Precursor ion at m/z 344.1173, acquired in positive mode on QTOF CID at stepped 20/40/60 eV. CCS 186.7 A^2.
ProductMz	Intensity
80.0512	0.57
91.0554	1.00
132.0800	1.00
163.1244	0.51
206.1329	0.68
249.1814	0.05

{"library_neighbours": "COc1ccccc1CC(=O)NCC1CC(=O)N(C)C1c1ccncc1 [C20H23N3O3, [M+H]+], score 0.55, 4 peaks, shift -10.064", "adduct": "[M+H]+", "neutral_mass": "343.1090", "candidate_formulas": "C15H21NO6S (+3.1 ppm), C12H19F2NO8 (+6.3 ppm), C12H18F4N3O2P (+8.0 ppm); 66 CHNOPSFCl formulas within 10 ppm", "formula": "C15H21NO6S", "rdbe": "6", "name": "2-[5-(methanesulfonylmethyl)furan-2-amido]-2-methylcyclohexane-1-carboxylic acid", "smiles": "C1CCCC(C)(NC(=O)c2ccc(CS(C)(=O)=O)o2)C1C(=O)O"}
